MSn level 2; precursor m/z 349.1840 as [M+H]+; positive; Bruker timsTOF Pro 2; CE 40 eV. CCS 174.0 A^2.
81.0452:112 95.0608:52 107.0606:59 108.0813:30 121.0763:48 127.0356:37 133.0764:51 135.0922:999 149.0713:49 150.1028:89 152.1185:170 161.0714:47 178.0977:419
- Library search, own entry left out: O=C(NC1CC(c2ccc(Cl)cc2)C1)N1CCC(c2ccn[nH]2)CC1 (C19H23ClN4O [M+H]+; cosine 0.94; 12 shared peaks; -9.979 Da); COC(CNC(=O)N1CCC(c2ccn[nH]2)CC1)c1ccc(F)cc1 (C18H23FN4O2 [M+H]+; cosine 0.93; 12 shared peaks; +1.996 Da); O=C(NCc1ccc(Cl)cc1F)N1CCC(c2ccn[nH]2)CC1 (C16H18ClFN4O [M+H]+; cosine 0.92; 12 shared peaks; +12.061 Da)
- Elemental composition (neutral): C18H22F2N4O
- Give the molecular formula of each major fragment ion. 178.0977 C9H12N3O+, 152.1185 C8H14N3+, 135.0922 C8H11N2+
- Identify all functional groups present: urea, benzene ring, piperidine, pyrazole, aryl fluoride
- Enter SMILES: CC(CNC(=O)N1CCC(c2ccn[nH]2)CC1)c1ccc(F)cc1F
